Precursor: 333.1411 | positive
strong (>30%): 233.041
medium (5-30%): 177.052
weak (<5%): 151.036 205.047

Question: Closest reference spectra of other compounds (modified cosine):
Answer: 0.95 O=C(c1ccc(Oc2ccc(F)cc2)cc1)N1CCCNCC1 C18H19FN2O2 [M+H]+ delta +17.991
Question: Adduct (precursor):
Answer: [M+H]+
Question: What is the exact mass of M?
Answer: 332.1336
Question: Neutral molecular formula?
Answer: C18H18F2N2O2
Question: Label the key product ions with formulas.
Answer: 233.041 C13H7F2O2+; 177.052 C11H7F2+
Question: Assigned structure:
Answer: O=C(c1ccc(Oc2ccc(F)cc2F)cc1)N1CCCNCC1
Question: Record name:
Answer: 1-[4-(2,4-difluorophenoxy)benzoyl]-1,4-diazepane
Question: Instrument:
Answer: Bruker timsTOF Pro 2
Question: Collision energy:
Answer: 40 eV
Question: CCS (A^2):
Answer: 184.7
